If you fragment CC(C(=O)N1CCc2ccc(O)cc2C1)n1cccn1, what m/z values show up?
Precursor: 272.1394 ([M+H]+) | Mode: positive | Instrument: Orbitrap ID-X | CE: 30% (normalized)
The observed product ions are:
WEAK, <5%: [204.102 [C12H14NO2+]]
MEDIUM, 5-30%: [150.091 [C9H12NO+], 176.107 [C11H14NO+], 272.139 [C15H18N3O2+]]
STRONG, >30%: [95.060 [C5H7N2+], 148.076 [C9H10NO+]]
